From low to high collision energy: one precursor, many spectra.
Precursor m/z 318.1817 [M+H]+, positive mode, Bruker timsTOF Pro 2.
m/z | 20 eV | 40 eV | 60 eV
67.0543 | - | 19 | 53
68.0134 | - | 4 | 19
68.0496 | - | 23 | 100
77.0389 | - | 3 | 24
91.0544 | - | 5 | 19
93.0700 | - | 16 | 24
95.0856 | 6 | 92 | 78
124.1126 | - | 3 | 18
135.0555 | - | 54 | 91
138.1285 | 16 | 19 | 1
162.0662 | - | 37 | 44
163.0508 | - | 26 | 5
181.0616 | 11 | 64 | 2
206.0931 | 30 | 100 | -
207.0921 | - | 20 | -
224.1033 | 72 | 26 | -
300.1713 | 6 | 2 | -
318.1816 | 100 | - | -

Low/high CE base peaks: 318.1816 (C17H24N3O3+) / 68.0496 (C4H6N+).
Q: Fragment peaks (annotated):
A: 224.1033 C10H14N3O3+; 206.0931 C10H12N3O2+; 163.0508 C8H7N2O2+; 162.0662 C8H8N3O+; 138.1285 C9H16N+; 135.0555 C7H7N2O+; 124.1126 C8H14N+; 95.0856 C7H11+
Q: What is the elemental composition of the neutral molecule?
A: C17H23N3O3
Q: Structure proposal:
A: O=C(c1cc(=O)[nH]c(C2CC2)n1)N1CCOC2(CCCCC2)C1
